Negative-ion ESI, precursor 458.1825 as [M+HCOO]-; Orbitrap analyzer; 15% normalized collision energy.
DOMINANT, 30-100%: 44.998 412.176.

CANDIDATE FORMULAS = C14H29F2N7OS2 (0.0 ppm), C23H27NO6 (+1.1 ppm), C19H26F3N5S (-4.4 ppm); 50 CHNOPSFCl formulas within 5 ppm
FORMULA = C23H27NO6
SMILES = c1cccc(OC)c1C1(C(=O)NCCC(O)c2ccc3c(c2)OCO3)CCOCC1
